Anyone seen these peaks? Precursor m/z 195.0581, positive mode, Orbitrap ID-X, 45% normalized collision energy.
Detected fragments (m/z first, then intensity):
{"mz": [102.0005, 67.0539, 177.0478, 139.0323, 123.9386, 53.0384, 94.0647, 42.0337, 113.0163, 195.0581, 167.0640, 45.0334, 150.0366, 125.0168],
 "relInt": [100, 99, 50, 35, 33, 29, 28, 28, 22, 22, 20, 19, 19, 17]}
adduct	[M+H-H2O]+
formula	C9H12N2O2S
smiles	O=C(O)C1CCCN(c2nccs2)C1
